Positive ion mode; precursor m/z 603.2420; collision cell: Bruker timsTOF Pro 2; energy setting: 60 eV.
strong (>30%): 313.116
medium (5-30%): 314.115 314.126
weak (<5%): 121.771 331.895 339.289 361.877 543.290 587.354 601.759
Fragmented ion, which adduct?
[2M+Na]+
Best-fit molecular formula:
C15H18N2O4
Looking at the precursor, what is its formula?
C30H36N4NaO8+
